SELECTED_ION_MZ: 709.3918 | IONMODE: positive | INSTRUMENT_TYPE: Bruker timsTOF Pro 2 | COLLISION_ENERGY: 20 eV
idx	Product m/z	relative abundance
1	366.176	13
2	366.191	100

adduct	[2M+Na]+
formula	C18H25N5O2
